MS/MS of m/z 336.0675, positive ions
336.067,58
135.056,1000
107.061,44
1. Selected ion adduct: [M+H]+
2. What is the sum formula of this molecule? C16H15Cl2N3O
3. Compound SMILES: O=C(CCc1ncccn1)N1CCc2c(Cl)cc(Cl)cc2C1
4. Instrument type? Bruker timsTOF Pro 2
5. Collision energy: 20 eV
6. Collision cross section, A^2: 178.7
